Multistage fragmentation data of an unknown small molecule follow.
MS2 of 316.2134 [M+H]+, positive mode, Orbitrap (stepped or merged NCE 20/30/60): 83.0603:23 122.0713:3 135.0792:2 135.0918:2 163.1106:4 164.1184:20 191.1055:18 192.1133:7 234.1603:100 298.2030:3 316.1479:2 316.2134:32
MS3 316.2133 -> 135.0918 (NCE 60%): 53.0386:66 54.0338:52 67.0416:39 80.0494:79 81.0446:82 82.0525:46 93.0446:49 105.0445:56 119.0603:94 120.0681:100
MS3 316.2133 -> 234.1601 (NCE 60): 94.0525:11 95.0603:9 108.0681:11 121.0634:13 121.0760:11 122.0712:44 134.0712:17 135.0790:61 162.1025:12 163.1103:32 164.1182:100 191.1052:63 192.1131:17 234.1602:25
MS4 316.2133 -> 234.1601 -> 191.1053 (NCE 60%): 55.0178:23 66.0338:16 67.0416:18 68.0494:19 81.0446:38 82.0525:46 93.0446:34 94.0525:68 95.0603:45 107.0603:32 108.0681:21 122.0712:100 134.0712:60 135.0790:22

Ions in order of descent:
C17H26N5O+ -(C9H15N3O)-> C8H11N2+
C17H26N5O+ -(C4H6N2)-> C13H20N3O+ -(C3H7)-> C10H13N3O+
- What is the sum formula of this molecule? C17H25N5O
- Candidate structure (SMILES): CC(C)Cc1cc(N2CCC(O)(c3nccn3C)CC2)ncn1
